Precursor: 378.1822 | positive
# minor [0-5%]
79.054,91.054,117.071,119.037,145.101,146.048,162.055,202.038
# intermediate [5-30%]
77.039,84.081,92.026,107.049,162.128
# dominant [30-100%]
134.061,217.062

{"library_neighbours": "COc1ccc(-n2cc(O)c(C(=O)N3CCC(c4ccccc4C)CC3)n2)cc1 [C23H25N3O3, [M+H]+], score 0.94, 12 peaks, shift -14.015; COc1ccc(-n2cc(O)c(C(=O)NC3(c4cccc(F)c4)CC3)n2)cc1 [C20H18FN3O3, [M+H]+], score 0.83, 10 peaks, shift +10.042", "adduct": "[M+H]+", "formula": "C22H23N3O3", "precursor_ion": "C22H24N3O3+", "diagnostic_ions": "91.054 = benzyl/tropylium; 84.081 = tetrahydropyridinium (piperidine type); 77.039 = phenyl", "smiles": "COc1ccc(-n2cc(O)c(C(=O)N3CCC(c4ccccc4)CC3)n2)cc1", "instrument": "Bruker timsTOF Pro 2", "collision_energy": "60 eV", "ccs": "199.9"}
